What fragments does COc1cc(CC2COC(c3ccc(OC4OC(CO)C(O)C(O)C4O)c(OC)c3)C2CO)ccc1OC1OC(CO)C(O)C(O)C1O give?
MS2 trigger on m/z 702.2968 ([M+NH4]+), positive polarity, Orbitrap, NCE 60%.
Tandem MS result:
85.0284 [10](C4H5O2+) 115.0544 [4](C9H7+) 129.0700 [24](C10H9+) 131.0494 [4](C9H7O+) 131.0857 [29](C10H11+)
137.0600 [7](C8H9O2+) 141.0701 [20](C11H9+) 157.0650 [25](C11H9O+) 158.0727 [9](C11H10O+) 159.0806 [26](C11H11O+)
160.0522 [4](C10H8O2+) 169.0651 [12](C12H9O+) 170.0731 [4](C12H10O+) 174.0679 [53](C11H10O2+) 175.0757 [10](C11H11O2+)
186.0678 [14](C12H10O2+) 189.0913 [100](C12H13O2+) 191.1070 [5](C12H15O2+) 201.0914 [37](C13H13O2+) 219.1021 [58](C13H15O3+)
